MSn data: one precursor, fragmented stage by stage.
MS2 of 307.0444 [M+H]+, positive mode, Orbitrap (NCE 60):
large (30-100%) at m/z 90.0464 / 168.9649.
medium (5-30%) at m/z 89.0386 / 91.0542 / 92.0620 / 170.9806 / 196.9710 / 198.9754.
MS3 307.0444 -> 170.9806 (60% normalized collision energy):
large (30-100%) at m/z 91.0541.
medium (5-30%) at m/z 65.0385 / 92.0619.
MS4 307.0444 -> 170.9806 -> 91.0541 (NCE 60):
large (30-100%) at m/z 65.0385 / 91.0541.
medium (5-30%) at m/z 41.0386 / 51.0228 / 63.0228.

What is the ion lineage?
C14H16BrN2O+ -(C7H8N2O)-> C7H8Br+ -(BrH)-> C7H7+
1. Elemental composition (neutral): C14H15BrN2O
2. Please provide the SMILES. O(C)c1ccc(Br)cc1CNCc1ccccn1
3. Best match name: 1-(5-bromo-2-methoxyphenyl)-N-(pyridin-2-ylmethyl)methanamine
